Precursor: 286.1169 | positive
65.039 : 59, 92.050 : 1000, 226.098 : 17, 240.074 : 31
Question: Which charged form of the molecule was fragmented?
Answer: [M+H]+
Question: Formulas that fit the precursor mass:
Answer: C13H14F3N3O (+2.5 ppm), C9H21FN3O2PS (+7.1 ppm), C8H21ClN5O2P (-8.8 ppm); 29 CHNOPSFCl formulas within 10 ppm
Question: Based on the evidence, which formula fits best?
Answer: C13H14F3N3O
Question: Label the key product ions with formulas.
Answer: 240.074 C11H9F3N3+; 92.050 C6H6N+
Question: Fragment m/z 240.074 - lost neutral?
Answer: C2H6O
Question: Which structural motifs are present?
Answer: alcohol; pyridine; pyrazole; trifluoromethyl
Question: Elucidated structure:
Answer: c1c(CCCO)c(C(F)(F)F)nn1Cc1ccccn1
Question: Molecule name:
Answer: 3-{1-[(pyridin-2-yl)methyl]-3-(trifluoromethyl)-1H-pyrazol-4-yl}propan-1-ol
Question: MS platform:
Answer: Bruker timsTOF Pro 2
Question: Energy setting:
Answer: 40 eV
Question: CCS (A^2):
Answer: 159.5
